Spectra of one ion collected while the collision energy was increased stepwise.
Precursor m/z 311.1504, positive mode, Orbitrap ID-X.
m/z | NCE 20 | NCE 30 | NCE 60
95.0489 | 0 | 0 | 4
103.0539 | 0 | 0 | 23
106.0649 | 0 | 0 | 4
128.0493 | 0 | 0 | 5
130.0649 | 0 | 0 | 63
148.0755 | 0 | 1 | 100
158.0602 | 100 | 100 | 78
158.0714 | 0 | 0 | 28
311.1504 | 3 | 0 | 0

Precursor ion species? [M+H]+. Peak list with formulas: 158.0602 C10H8NO+, 130.0649 C9H8N+. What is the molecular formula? C17H18N4O2. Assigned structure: Cn1ccc2c(C(=O)N3CCC(c4ncon4)CC3)cccc21.
